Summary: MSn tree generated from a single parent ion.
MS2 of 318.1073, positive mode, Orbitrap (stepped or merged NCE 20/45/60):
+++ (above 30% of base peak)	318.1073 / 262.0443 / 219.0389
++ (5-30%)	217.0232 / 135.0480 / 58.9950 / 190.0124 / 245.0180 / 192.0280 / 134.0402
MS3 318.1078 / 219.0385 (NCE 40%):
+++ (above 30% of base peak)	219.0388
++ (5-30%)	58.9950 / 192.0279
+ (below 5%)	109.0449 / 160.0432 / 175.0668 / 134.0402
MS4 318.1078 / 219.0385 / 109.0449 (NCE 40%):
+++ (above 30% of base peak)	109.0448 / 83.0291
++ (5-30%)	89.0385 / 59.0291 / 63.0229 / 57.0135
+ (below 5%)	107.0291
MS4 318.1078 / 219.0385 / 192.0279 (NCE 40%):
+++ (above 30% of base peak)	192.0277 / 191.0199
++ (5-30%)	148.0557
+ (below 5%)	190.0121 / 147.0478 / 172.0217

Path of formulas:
C16H17FN3OS+, minus C5H9NO gives C11H8FN2S+, minus CHN gives C10H7FNS+
Ionized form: [M+H]+. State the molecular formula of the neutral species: C16H16FN3OS. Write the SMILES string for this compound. CC(C)(C)NC(=O)c1csc2nc(-c3ccc(F)cc3)cn12.
